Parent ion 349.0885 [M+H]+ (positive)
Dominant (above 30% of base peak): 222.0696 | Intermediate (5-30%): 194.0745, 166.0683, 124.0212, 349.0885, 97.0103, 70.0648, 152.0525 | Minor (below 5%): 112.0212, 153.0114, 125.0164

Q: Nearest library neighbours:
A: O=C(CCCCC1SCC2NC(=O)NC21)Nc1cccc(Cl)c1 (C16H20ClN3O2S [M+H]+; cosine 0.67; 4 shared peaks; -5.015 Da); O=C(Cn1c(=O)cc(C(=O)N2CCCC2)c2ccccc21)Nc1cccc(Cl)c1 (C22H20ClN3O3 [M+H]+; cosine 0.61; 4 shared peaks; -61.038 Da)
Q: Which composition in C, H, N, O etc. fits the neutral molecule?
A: C16H17ClN4OS
Q: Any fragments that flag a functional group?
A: 70.0648 = pyrrolinium (proline/pyrrolidine immonium)
Q: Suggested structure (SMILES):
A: N(C(=O)CSc1ccc(N2CCCC2)nn1)c1ccc(Cl)cc1
Q: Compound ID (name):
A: N~1~-(4-CHLOROPHENYL)-2-{[6-(1-PYRROLIDINYL)-3-PYRIDAZINYL]SULFANYL}ACETAMIDE
Q: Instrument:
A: Orbitrap ID-X
Q: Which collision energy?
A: NCE 20/30/60 merged
